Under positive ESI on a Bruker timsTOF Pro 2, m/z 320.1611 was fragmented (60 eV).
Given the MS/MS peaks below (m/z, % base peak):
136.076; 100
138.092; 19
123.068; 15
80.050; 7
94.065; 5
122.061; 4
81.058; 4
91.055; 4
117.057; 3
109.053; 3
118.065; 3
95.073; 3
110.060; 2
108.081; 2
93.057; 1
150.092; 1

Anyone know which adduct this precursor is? [M+H]+
What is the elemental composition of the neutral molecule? C16H21N3O4
SMILES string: CCc1nc(C)ccc1OCc1nnc(C2(OC)CCOC2)o1
